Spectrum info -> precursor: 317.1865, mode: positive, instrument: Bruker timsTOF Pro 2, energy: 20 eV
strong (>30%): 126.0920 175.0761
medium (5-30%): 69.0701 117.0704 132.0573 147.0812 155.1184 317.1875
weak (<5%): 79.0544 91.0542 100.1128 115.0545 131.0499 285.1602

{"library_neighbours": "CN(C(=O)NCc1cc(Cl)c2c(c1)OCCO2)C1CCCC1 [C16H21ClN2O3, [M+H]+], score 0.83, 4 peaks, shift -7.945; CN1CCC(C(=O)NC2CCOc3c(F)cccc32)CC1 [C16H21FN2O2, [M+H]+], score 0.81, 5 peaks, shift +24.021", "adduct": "[M+H]+", "formula": "C18H24N2O3", "fragments": "175.0761 C11H11O2+; 126.0920 C7H12NO+; 69.0701 C5H9+", "smiles": "C#CCOc1cc(CNC(=O)N(C)CC2CCC2)ccc1OC"}
